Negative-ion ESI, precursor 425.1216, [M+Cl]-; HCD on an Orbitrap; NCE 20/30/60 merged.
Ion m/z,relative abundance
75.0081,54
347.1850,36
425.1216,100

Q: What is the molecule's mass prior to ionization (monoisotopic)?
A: 390.1526
Q: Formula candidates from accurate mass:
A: C18H25ClF2N2O3 (+0.1 ppm), C17H26O10 (-1.0 ppm), C21H27ClN2OS (-2.7 ppm); 58 CHNOPSFCl formulas within 5 ppm
Q: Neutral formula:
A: C17H26O10
Q: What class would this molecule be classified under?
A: Prenol lipids
Q: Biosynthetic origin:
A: Terpenoids; Monoterpenoids
Q: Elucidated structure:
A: CC(=O)OC1(C)CCC2(O)C=COC(OC3OC(CO)C(O)C(O)C3O)C21
Q: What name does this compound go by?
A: reptoside
Q: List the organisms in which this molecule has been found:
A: Ajuga reptans, Ajuga decumbens, Betonica officinalis, Betonica macrantha and 4 more
